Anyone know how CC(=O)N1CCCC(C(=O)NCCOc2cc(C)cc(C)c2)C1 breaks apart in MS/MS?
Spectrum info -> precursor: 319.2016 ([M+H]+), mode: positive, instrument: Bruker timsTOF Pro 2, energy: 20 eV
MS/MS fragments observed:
112.0767 10
126.0921 4
138.0923 3
149.0967 2
154.0870 16
166.1234 2
197.1292 100
301.1917 8
319.2025 44
CCS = 176.4
